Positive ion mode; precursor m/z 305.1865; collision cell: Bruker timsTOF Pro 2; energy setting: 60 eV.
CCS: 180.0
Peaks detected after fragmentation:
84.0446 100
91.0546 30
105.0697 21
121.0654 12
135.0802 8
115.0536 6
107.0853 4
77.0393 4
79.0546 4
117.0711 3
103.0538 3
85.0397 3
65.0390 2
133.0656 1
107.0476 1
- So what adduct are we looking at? [M+H]+
- Monoisotopic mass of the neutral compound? 304.1787
- Formula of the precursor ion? C17H25N2O3+
- Determine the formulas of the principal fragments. 135.0802 C9H11O+; 115.0536 C9H7+; 105.0697 C8H9+; 91.0546 C7H7+; 84.0446 C4H6NO+
- Which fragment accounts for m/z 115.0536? C9H7+
- Mass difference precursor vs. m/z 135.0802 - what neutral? C8H14N2O2
- Characteristic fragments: 91.0546 = benzyl/tropylium, 77.0393 = phenyl
- Best-fit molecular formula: C17H24N2O3
- Determine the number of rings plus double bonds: 7
- Detected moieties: amide, lactam, benzene ring
- Substance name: 2-[5-methyl-2-(propan-2-yl)phenoxy]-N-(5-oxopyrrolidin-3-yl)propanamide
- Structure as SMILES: Cc1ccc(C(C)C)c(OC(C)C(=O)NC2CNC(=O)C2)c1
